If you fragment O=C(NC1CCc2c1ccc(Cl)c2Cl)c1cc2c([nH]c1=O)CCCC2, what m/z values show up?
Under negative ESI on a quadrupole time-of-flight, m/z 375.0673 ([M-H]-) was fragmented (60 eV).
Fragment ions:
(117.0463,0.02) [C7H5N2-]
(120.0461,1.00) [C7H6NO-]
(132.0452,0.04) [C8H6NO-]
(144.0460,0.24) [C9H6NO-]
(144.9642,0.02) [C6H3Cl2-]
(145.0396,0.04)
(145.0431,0.06)
(146.0610,0.65) [C9H8NO-]
(147.0022,0.03) [C9H4Cl-]
(148.0764,0.93) [C9H10NO-]
(173.0724,0.63) [C10H9N2O-]
(182.9773,0.03) [C9H5Cl2-]
(191.0816,0.17)
